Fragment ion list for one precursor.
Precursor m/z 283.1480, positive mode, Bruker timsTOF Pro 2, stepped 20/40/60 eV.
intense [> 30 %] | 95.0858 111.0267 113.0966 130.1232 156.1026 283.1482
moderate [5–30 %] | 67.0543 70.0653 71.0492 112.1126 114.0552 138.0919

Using [M+H]+, the arithmetic 283.1480 - 1.0073 gives 282.1407 Da for M.
The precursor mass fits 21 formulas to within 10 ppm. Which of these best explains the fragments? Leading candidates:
C14H22N2O2S +1.9 ppm, 100%
C11H23FN2O3S -2.2 ppm, 89%
C11H20F2N2O4 +5.7 ppm, 89%
C7H19FN8OS +7.3 ppm, 71%
C14H19FN2O3 +9.8 ppm, 92%
Since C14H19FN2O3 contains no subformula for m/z 111.0267, and C14H22N2O2S yields C6H7S+, the latter is preferred.
Since C14H22N2O2S explains more fragment intensity than any rival, it was chosen (+1.9 ppm, RDBE 5).
What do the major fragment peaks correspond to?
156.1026 C8H14NO2+, loss of C6H9NS
130.1232 C7H16NO+, loss of C7H7NOS
114.0552 C5H8NO2+, loss of C9H15NS
113.0966 C7H13O+, loss of C7H10N2OS
111.0267 C6H7S+, loss of C8H16N2O2
95.0858 C7H11+, loss of C7H12N2O2S
71.0492 C4H7O+, loss of C10H16N2OS
Candidate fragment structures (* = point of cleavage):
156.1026 *C(=O)N1CCCC1CCCO
130.1232 *N1CCCC1CCCO
113.0966 *CCCC(*)CCCO
111.0267 *CCc1cccs1
Result: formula C14H22N2O2S, SMILES O=C(NCCc1cccs1)N1CCCC1CCCO
